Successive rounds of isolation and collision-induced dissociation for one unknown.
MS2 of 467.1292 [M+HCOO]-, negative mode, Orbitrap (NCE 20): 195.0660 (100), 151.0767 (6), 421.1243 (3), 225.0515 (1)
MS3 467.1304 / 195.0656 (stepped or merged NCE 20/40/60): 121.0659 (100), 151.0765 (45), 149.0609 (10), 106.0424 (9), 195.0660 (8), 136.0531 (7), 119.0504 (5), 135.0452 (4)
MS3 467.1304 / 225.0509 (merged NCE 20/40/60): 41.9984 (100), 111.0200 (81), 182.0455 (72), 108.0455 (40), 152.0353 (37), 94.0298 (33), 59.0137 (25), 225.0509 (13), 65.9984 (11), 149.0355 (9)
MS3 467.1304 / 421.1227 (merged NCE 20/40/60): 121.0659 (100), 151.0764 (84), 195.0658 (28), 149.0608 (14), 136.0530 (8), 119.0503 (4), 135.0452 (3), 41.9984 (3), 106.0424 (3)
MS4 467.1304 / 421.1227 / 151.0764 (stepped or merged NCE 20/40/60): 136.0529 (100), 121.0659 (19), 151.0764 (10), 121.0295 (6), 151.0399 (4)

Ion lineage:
C20H23N2O11-, minus C10H12N2O7 gives C10H11O4-
C20H23N2O11-, minus C11H14O6 gives C9H9N2O5-
C20H23N2O11-, minus CH2O2 gives C19H21N2O9-, minus C10H10N2O7 gives C9H11O2-
Q: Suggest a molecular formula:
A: C19H22N2O9
Q: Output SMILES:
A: COc1cc(C)c(C(=O)OC2C(O)C(CO)OC2n2ccc(=O)[nH]c2=O)c(OC)c1
Q: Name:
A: kipukasin E
